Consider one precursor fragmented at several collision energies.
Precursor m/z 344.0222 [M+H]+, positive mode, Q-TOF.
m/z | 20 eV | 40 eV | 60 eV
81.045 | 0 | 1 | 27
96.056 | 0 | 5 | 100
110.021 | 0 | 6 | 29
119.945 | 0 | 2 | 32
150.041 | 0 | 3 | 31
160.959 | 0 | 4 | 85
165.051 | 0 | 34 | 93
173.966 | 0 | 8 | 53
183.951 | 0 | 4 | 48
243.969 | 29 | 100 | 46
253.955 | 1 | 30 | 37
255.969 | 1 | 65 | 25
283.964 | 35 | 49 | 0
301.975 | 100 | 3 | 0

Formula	C10H13BrF3N3O2
Smiles	CC(C)OCC(=O)Nc1nn(CC(F)(F)F)cc1Br
